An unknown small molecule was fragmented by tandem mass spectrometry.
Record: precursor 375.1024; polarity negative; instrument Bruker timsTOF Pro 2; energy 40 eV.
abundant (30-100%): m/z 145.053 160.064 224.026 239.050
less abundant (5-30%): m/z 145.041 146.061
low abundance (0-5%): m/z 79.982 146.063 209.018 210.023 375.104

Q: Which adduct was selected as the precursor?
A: [M-H]-
Q: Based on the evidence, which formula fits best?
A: C18H20N2O5S
Q: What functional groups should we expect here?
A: lactam, methoxy, sulfonamide, benzene ring
Q: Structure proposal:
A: CN1C(=O)Cc2cc(S(=O)(=O)NCc3ccc(OC)c(OC)c3)ccc21
